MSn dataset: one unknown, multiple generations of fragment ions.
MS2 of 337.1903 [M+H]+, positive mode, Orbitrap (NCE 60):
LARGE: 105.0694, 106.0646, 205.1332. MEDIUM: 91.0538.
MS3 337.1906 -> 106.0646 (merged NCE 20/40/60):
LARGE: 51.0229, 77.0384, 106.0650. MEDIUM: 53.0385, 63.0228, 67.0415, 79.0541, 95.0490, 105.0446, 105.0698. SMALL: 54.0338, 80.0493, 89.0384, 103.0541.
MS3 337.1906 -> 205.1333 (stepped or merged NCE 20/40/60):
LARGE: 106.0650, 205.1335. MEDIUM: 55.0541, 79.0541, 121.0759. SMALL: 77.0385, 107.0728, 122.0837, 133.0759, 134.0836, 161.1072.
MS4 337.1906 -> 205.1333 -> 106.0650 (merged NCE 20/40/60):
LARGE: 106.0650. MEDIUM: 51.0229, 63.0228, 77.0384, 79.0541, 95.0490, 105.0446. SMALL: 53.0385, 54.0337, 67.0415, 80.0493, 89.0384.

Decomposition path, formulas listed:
C21H25N2O2+ -(C14H17NO2)-> C7H8N+
C21H25N2O2+ -(C9H8O)-> C12H17N2O+ -(C5H9NO)-> C7H8N+
1. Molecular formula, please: C21H24N2O2
2. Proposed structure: Cc1cc(NC(=O)CCc2ccccc2)ccc1N1CCCCC1=O
